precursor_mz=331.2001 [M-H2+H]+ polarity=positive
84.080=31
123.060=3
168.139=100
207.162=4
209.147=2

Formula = C19H28N2O3
Smiles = COc1ccc(C)cc1NC(=O)C1CCCN1CCC1CCCO1
Name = N-(2-methoxy-5-methylphenyl)-1-[2-(oxolan-2-yl)ethyl]pyrrolidine-2-carboxamide
Instrument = Bruker timsTOF Pro 2
Collision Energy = 20 eV
Ccs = 181.8
